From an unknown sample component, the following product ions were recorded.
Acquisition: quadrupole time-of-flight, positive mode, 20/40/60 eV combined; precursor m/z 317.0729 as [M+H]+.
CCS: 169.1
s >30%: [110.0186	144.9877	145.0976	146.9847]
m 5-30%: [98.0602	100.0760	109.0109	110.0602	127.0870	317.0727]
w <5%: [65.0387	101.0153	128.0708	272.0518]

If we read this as [M+H]+, the neutral should be 317.0729 - 1.0073 = 316.0656 Da.
For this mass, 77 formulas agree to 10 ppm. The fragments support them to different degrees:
C9H18FN2O5PS -0.6 ppm, 100%
C8H14F2N4O5S +1.0 ppm, 99%
C13H17ClN2O3S +2.5 ppm, 100%
C12H17N2O4PS +3.0 ppm, 100%
Tie-break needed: C13H17ClN2O3S = C12H17N2O4PS on fragment coverage. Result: C13H17ClN2O3S (+2.5 ppm, RDBE 6).
Here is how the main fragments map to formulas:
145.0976 C6H13N2O2+, loss of C7H5ClOS
144.9877 C6H6ClS+, loss of C7H12N2O3
110.0602 C6H8NO+, loss of C7H10ClNO2S
110.0186 C6H6S+, loss of C7H12ClN2O3
109.0109 C6H5S+, loss of C7H13ClN2O3
100.0760 C5H10NO+, loss of C8H8ClNO2S
98.0602 C5H8NO+, loss of C8H10ClNO2S
Cleaved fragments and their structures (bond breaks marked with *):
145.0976 *N1CCC(O)(C(N)=O)CC1
144.9877 *C(C)c1ccc(Cl)s1
110.0186 *c1ccc(C(*)C)s1
109.0109 *c1ccc(C(*)C)s1
Assigned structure CC(C(=O)N1CCC(O)(C(N)=O)CC1)c1ccc(Cl)s1; molecular formula C13H17ClN2O3S.
